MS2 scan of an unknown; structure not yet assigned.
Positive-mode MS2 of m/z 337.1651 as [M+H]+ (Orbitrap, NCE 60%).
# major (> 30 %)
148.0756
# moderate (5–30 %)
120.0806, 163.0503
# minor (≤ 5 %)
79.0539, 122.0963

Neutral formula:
C19H20N4O2
In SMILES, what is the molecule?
CCn1cnc2cc(NC(=O)c3ccc(N(C)C)cc3)ccc2c1=O
